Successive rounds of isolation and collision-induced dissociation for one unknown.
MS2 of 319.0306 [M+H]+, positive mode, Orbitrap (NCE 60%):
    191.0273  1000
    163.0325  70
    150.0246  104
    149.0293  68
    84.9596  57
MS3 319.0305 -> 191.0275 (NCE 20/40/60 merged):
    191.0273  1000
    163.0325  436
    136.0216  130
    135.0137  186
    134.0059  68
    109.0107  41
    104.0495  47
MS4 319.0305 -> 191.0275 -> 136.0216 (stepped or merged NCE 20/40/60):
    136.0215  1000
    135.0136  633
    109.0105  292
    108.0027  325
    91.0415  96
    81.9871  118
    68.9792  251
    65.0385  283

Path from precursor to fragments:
C15H12ClN2O2S+ -(C6H5ClO)-> C9H7N2OS+ -(C2HNO)-> C7H6NS+
Q: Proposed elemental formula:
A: C15H11ClN2O2S
Q: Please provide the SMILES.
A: c1cc(Cl)ccc1OCC(=O)Nc1ccc2ncsc2c1
